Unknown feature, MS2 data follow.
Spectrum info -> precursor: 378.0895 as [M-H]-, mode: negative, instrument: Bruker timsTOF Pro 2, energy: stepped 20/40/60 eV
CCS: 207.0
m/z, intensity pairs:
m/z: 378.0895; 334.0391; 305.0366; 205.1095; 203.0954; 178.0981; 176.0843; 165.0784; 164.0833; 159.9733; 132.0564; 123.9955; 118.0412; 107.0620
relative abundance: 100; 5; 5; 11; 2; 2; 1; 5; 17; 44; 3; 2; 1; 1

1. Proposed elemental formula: C17H19Cl2N5O
2. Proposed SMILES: C1(Nc2ccc(C(=O)N(C)C)nn2)CCN(c2ccc(Cl)cc2Cl)C1
